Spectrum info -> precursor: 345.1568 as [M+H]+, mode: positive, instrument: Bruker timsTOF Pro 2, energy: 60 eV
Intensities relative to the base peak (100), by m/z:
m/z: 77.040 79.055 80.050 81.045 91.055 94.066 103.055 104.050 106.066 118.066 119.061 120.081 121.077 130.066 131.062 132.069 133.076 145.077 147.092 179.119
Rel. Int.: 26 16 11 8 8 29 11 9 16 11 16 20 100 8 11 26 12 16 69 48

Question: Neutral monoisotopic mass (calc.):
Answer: 344.1485
Question: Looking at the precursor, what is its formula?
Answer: C17H21N4O4+
Question: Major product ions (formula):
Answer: 179.119 C10H15N2O+; 147.092 C9H11N2+; 145.077 C9H9N2+; 132.069 C8H8N2+; 121.077 C7H9N2+; 120.081 C8H10N+; 119.061 C7H7N2+; 106.066 C7H8N+
Question: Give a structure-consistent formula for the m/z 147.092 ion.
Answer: C9H11N2+
Question: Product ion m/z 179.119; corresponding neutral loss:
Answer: C7H6N2O3
Question: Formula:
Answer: C17H20N4O4
Question: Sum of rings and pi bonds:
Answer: 10
Question: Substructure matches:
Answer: carboxylic acid, amide, methoxy, pyridine, pyrazole
Question: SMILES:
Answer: COCCn1cc2c(n1)C(NC(=O)c1cncc(C(=O)O)c1)CCC2
Question: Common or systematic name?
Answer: 5-{[2-(2-methoxyethyl)-4,5,6,7-tetrahydro-2H-indazol-7-yl]carbamoyl}pyridine-3-carboxylic acid
